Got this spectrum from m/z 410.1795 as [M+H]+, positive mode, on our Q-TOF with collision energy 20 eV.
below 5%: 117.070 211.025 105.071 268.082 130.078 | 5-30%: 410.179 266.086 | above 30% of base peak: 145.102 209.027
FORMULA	C24H27NO3S
SMILES	Cc1ccccc1C1CC(N(C(=O)c2ccc(S(=O)(=O)C3CC3)cc2)C2CC2)C1
